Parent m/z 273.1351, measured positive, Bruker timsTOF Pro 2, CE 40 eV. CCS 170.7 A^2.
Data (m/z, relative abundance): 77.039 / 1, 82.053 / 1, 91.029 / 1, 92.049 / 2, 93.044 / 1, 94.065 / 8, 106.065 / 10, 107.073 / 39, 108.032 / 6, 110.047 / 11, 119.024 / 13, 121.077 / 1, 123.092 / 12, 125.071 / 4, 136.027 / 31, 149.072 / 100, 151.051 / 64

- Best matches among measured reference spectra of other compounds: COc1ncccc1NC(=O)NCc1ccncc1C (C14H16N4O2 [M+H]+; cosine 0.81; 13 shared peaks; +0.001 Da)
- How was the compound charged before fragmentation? [M+H]+
- Give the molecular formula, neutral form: C14H16N4O2
- Predicted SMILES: N(C(=O)NCc1ccc(C)nc1)c1ccc(OC)nc1
